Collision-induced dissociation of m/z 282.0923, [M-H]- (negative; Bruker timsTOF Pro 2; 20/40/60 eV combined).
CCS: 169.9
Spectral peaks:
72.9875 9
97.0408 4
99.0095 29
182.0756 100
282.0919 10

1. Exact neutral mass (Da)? 283.0991
2. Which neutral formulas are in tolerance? C12H17N3O3S (+1.8 ppm), C15H13F4N (+4.1 ppm), C8H16F2N5O2P (-4.9 ppm), C9H15F2N3O5 (+5.6 ppm); 29 CHNOPSFCl formulas within 10 ppm
3. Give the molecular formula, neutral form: C12H17N3O3S
4. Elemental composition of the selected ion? C12H16N3O3S-
5. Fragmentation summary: 182.0756 C8H12N3S-, 99.0095 C4H3O3-
6. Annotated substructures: carboxylic acid, amide
7. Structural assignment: O=C(O)CCC(=O)Nc1nnc(C2CCCCC2)s1
